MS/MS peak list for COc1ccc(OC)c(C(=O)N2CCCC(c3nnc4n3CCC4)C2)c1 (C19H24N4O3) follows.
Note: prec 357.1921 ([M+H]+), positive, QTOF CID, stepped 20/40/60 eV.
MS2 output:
Faint, ≤ 5 %: 92.0263	94.0421	107.0134	109.0655
Moderate, 5–30 %: 77.0393	107.0499	122.0369	150.0317
Intense, > 30 %: 165.0558	357.1938
Ion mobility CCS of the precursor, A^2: 186.1
